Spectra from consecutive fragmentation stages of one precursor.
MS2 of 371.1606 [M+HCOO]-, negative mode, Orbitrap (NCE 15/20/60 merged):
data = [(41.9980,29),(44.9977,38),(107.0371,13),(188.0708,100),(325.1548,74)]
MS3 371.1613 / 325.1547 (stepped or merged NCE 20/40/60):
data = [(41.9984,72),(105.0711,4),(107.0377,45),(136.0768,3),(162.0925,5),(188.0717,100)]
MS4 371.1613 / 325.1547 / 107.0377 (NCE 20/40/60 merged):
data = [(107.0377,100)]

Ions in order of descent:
C20H23N2O5-, minus CH2O2 gives C19H21N2O3-, minus C13H16NO2 gives C6H5NO-
Q: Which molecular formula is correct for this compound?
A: C19H22N2O3
Q: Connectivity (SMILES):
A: CCOc1ccc(NC(=O)NCC2(O)Cc3ccccc3C2)cc1
